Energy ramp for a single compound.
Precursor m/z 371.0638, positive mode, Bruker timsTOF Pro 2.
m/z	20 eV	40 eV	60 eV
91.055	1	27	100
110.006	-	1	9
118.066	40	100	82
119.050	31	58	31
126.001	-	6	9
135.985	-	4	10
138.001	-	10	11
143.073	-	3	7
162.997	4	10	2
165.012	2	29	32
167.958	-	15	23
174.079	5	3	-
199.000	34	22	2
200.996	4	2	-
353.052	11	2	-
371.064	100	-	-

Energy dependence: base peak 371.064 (C17H15N4O2S2+) at low CE -> 91.055 (C7H7+) at high CE.
Ion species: [M+H]+
Product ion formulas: 353.052 C17H13N4OS2+; 199.000 C7H7N2OS2+; 167.958 C6H2NOS2+; 165.012 C7H5N2OS+; 91.055 C7H7+
Determine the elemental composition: C17H14N4O2S2
Structure, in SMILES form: c1ccc(-c2nc(CSc3nc4sccc4c(=O)n3C)no2)cc1C
